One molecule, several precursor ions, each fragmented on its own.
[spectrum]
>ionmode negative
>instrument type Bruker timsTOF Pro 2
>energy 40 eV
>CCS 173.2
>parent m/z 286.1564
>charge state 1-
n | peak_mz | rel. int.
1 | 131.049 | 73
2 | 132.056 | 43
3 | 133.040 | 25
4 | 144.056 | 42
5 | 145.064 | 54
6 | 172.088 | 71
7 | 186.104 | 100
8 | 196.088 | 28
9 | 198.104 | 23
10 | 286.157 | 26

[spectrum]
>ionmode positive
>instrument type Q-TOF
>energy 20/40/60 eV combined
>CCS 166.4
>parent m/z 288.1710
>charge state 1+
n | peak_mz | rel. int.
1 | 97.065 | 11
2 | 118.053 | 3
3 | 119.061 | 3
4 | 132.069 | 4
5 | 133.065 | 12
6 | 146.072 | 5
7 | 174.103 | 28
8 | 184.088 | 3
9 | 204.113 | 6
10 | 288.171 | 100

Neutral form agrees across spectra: 287.1637 from 286.1564 as [M-H]-, 287.1637 from 288.1710 as [M+H]+.
1. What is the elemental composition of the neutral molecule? C16H21N3O2
2. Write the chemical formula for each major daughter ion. from the [M+H]+ precursor, 204.113 C11H14N3O+; 174.103 C10H12N3+; 146.072 C8H8N3+; 118.053 C7H6N2+; 97.065 C6H9O+
3. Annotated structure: CC1CN(c2nc3ccccc3[nH]2)CC2(CCCOC2)O1
